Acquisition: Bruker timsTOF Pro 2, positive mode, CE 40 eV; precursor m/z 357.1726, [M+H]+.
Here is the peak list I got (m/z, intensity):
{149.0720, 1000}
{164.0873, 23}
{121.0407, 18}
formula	C19H21FN4O2
groups	amide; lactam; benzene ring; pyrazole; aryl fluoride
smiles	c1ccc(N2CCCC(NC(=O)c3cnn4c3CCCC4)C2=O)c(F)c1
